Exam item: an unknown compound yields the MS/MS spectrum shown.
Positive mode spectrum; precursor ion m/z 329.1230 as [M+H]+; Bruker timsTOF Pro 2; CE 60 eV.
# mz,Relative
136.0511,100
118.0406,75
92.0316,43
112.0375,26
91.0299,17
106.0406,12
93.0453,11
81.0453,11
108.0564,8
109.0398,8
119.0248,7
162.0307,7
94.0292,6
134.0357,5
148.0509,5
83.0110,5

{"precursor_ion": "C14H16F3N4O2+", "fragments": "162.0307 C7H4N3O2+, 136.0511 C6H6N3O+, 112.0375 C3H5F3N+, 109.0398 C5H5N2O+, 94.0292 C5H4NO+, 93.0453 C5H5N2+, 92.0316 C3H4F2N+, 81.0453 C4H5N2+", "formula": "C14H15F3N4O2", "smiles": "CCOc1ncccc1-c1noc(C2CN(CC(F)(F)F)C2)n1", "name": "2-ethoxy-3-{5-[1-(2,2,2-trifluoroethyl)azetidin-3-yl]-1,2,4-oxadiazol-3-yl}pyridine"}
